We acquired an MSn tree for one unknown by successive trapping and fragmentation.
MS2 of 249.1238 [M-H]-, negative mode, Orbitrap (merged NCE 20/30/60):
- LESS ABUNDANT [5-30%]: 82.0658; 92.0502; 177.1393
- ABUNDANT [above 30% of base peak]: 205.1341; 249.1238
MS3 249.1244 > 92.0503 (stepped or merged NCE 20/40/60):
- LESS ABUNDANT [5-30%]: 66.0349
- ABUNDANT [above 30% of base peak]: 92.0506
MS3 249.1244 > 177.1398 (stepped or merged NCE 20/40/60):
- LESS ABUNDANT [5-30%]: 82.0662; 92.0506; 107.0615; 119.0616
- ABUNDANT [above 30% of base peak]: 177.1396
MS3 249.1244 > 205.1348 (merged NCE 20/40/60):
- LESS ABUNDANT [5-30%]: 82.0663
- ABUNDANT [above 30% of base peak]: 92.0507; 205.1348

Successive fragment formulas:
C13H17N2O3- -(C7H11NO3)-> C6H6N-
C13H17N2O3- -(C2O3)-> C11H17N2-
C13H17N2O3- -(CO2)-> C12H17N2O-
formula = C13H18N2O3
smiles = Cc1cccnc1C(=O)NC(CC(C)C)C(=O)O
